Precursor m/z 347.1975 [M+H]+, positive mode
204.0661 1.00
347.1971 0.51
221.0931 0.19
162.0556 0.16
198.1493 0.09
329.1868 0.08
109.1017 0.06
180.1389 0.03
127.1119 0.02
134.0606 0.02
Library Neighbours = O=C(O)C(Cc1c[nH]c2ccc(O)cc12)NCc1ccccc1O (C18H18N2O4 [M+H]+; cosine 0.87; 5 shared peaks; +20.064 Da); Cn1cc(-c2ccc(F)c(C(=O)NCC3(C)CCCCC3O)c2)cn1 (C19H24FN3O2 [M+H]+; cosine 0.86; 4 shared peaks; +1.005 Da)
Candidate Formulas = C12H26N8O2S (+0.8 ppm), C11H28ClFN6O3 (+2.0 ppm), C18H31ClO4 (-2.5 ppm), C19H26N2O4 (+2.8 ppm), C13H28F2N2O6 (-3.8 ppm); 39 CHNOPSFCl formulas within 10 ppm
Formula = C19H26N2O4
Precursor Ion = C19H27N2O4+
Groups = amide, lactam, benzene ring
Smiles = CC(C)C1CC(NC(=O)CCN2C(=O)COc3ccccc32)CCO1
Instrument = Bruker timsTOF Pro 2
Collision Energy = 20 eV
Ccs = 188.0
